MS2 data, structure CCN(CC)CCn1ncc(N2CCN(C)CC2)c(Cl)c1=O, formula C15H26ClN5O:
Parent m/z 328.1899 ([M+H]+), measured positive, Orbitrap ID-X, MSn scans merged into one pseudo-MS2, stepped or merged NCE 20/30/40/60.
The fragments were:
<42.0339, 4> (C2H4N+)
<44.0495, 4> (C2H6N+)
<58.0651, 3> (C3H8N+)
<70.0651, 9> (C4H8N+)
<82.0651, 3> (C5H8N+)
<85.0760, 3> (C4H9N2+)
<99.0917, 7> (C5H11N2+)
<100.1120, 10> (C6H14N+)
<131.0007, 3> (C4H4ClN2O+)
<157.0163, 15> (C6H6ClN2O+)
<170.0243, 8> (C7H7ClN2O+)
<172.0273, 4> (C6H7ClN3O+)
<184.0273, 4> (C7H7ClN3O+)
<198.0429, 10> (C8H9ClN3O+)
<255.1006, 100> (C11H16ClN4O+)
<328.1899, 23> (C15H27ClN5O+)
